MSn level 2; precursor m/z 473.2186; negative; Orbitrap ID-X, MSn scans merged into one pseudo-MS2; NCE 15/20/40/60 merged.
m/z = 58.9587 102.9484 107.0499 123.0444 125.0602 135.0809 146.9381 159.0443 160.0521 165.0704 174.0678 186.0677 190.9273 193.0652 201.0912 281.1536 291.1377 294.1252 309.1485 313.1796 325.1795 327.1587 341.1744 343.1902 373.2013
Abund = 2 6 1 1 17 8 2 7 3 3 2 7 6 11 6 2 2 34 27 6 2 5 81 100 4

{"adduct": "[M-H]-", "candidate_formulas": "C26H34O8 (+1.1 ppm), C21H34F4O7 (+3.8 ppm), C20H27F5N8 (-4.2 ppm), C23H40ClN2O2PS (+4.7 ppm), C22H33ClF6N2 (+4.7 ppm); 98 CHNOPSFCl formulas within 5 ppm", "formula": "C26H34O8", "class": "Steroids and steroid derivatives / Pregnane steroids", "groups": "carboxylic acid, ester, ketone, alcohol, steroid-type tetracycle", "smiles": "CC1CC2C(C(O)CC3(C)C2CCC3(O)C(=O)COC(=O)CCC(=O)O)C2(C)C=CC(=O)C=C12", "name": "Methylprednisolone hemisuccinate"}
